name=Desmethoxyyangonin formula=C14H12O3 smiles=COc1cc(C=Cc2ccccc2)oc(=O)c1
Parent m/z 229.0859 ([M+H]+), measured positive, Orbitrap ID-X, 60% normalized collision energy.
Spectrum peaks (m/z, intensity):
<103.0538, 100> [C8H7+]
<141.0695, 84>
<131.0487, 59>
<115.0538, 39>
<152.0616, 36> [C12H8+]
<68.9967, 35>
<168.0567, 22> [C12H8O+]
<169.0645, 16> [C12H9O+]
<140.0617, 15>
<128.0617, 12>
<145.0644, 8>
<91.0538, 7> [C7H7+]
<129.0695, 7>
<95.0487, 7> [C6H7O+]
<153.0694, 7> [C12H9+]
